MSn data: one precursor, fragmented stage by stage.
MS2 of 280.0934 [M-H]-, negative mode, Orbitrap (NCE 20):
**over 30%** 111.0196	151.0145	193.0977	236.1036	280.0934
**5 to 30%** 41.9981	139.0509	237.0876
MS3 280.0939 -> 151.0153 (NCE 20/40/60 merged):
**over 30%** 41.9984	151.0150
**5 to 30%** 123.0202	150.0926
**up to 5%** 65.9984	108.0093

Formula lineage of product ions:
C12H14N3O5- -(C6H11NO2)-> C6H3N2O3-
- Provide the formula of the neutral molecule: C12H15N3O5
- Structure, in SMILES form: O=C(O)CN(CC1CC1)C(=O)Cn1ccc(=O)[nH]c1=O
